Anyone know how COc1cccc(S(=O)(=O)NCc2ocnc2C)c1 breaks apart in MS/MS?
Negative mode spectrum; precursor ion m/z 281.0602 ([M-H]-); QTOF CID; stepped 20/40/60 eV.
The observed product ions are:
82.030(8) 92.027(3) 107.037(6) 107.050(6) 109.029(5) 122.061(3) 171.009(38) 186.023(52) 281.061(100)
CCS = 162.3
